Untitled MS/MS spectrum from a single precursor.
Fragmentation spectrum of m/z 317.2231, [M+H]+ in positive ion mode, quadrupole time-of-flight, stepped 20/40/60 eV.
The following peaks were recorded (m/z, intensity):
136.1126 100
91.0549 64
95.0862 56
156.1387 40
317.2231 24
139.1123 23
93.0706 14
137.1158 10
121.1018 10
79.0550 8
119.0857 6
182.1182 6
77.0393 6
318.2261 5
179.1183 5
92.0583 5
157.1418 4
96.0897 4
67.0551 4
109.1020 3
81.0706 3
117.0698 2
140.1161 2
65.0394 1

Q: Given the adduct [M+H]+, what is the neutral mass? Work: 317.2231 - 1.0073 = 316.2158 Da.
A 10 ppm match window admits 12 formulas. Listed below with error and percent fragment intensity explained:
C12H28N8S +0.2 ppm, 74%
C19H28N2O2 +2.4 ppm, 94%
C12H25FN8O +7.2 ppm, 93%
C14H26F2N6 -9.1 ppm, 72%
Fragment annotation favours C19H28N2O2, with a +2.4 ppm error and RDBE of 7.
Fragment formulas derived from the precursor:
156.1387 C9H18NO+, loss of C10H11NO
139.1123 C9H15O+, loss of C10H14N2O
136.1126 C9H14N+, loss of C10H15NO2
121.1018 C9H13+, loss of C10H16N2O2
119.0857 C9H11+, loss of C10H18N2O2
95.0862 C7H11+, loss of C12H18N2O2
93.0706 C7H9+, loss of C12H20N2O2
91.0549 C7H7+, loss of C12H22N2O2; benzyl/tropylium
79.0550 C6H7+, loss of C13H22N2O2
Substructure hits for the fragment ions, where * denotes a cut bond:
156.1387 *NC1CCCC12CCOCC2
139.1123 *C1CCCC12CCOCC2
136.1126 *NCCCc1ccccc1
121.1018 *CCCc1ccccc1
Record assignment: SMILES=C1COCCC12CCCC2NC(=O)NCCCc1ccccc1; formula=C19H28N2O2
